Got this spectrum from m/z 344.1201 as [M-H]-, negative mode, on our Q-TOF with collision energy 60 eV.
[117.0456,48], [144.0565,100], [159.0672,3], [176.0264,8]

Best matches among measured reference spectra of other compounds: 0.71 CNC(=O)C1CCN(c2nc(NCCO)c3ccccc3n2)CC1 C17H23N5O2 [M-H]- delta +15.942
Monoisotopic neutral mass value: 345.1259
Neutral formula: C16H19N5O2S
Determine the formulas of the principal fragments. 144.0565 C8H6N3-
Please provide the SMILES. C1CCCC1NC(=O)NC(=O)CSc1nncn1-c1ccccc1
